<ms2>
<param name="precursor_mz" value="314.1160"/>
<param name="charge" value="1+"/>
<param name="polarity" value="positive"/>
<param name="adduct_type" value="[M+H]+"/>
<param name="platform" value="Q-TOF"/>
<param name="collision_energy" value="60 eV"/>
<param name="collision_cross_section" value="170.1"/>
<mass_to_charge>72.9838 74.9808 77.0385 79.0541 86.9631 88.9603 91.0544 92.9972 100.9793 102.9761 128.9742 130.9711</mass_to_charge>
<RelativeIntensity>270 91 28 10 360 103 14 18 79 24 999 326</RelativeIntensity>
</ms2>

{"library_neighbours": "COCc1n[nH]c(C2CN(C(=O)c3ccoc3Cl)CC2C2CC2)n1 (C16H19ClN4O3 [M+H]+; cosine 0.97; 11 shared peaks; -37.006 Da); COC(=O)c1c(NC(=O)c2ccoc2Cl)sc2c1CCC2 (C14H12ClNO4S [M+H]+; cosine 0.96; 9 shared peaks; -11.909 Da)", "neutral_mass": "313.1081", "candidate_formulas": "C14H20FN3S2 (+1.5 ppm), C12H21ClFNO5 (-1.6 ppm), C15H20ClNO4 (+2.0 ppm), C9H21ClN5O3P (+5.3 ppm), C15H21Cl2N3 (-8.1 ppm); 45 CHNOPSFCl formulas within 10 ppm", "formula": "C15H20ClNO4", "precursor_ion": "C15H21ClNO4+", "fragments": "128.9742 C5H2ClO2+; 100.9793 C4H2ClO+; 72.9838 C3H2Cl+", "smiles": "CCOC1CC(O)C12CCN(C(=O)c1ccoc1Cl)CC2"}
